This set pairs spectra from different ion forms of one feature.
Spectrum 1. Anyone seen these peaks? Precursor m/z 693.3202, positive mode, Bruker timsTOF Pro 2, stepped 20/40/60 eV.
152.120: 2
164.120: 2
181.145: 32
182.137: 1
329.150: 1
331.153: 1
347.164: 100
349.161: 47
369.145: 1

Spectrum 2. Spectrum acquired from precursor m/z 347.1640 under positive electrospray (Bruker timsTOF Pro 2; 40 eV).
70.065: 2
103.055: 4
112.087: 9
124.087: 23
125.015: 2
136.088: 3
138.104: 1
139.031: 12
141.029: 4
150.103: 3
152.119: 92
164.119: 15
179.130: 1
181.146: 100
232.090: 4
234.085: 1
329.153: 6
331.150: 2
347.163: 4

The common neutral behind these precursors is 346.1565 from 693.3202 as [2M+H]+, 346.1567 from 347.1640 as [M+H]+.
1. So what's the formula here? C18H23ClN4O
2. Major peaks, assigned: from the [2M+H]+ precursor, 347.164 C18H24ClN4O+, 181.145 C9H17N4+
3. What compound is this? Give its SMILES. CCn1cnnc1C1CCCN(C(=O)CCc2cccc(Cl)c2)C1
